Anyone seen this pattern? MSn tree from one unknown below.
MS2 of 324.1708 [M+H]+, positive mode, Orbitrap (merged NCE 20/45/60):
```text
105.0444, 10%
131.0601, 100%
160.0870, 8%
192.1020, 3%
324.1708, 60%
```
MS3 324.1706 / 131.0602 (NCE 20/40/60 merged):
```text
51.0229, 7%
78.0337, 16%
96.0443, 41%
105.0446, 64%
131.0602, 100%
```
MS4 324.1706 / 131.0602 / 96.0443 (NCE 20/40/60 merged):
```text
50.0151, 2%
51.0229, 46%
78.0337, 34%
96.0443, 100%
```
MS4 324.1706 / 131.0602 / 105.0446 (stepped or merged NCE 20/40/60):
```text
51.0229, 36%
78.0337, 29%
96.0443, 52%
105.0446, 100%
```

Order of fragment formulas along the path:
C19H22N3O2+, minus C11H15NO2 gives C8H7N2+, minus C2H2 gives C6H5N2+
- So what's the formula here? C19H21N3O2
- 2D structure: COc1cc2c(cc1OC)CN(Cc1cn3ccccc3n1)CC2
